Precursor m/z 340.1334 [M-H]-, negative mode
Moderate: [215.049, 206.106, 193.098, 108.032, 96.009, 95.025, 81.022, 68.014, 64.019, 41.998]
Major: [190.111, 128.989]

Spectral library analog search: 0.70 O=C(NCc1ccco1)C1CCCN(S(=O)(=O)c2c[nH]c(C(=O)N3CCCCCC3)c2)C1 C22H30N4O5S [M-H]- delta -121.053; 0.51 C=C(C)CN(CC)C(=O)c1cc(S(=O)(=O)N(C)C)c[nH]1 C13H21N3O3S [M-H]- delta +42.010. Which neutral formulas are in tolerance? C15H23N3O4S (-0.7 ppm), C18H19F4NO (+1.2 ppm), C8H20F5N7S (-4.2 ppm); 27 CHNOPSFCl formulas within 5 ppm. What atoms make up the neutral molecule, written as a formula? C15H23N3O4S. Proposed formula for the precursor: C15H22N3O4S-. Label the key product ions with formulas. 215.049 C8H11N2O3S-; 190.111 C11H14N2O-; 128.989 C4H3NO2S-; 108.032 C5H4N2O-; 81.022 C4H3NO-; 68.014 C3H2NO-; 64.019 C4H2N-; 41.998 CNO-. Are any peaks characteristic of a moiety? 41.998 = cyanate. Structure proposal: O=C(NC1CCCCC1)c1cc(S(=O)(=O)N2CCOCC2)c[nH]1. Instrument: Orbitrap ID-X. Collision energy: NCE 60%.
